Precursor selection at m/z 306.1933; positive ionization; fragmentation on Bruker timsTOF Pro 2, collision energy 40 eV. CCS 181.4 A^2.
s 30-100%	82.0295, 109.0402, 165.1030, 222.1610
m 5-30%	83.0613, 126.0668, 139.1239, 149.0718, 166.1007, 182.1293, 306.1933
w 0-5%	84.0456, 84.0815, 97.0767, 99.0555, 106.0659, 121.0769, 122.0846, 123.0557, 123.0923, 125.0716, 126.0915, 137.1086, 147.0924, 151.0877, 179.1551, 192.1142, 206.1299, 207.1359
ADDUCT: [M+H]+
PRECURSOR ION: C15H24N5O2+
FRAGMENTS: 222.1610 C12H20N3O+; 109.0402 C5H5N2O+; 82.0295 C4H4NO+
FORMULA: C15H23N5O2
RDBE: 7
GROUPS: amide, pyrazole
SMILES: Cc1nc(C(C)(C)NC(=O)c2cn(C)nc2C(C)(C)C)no1
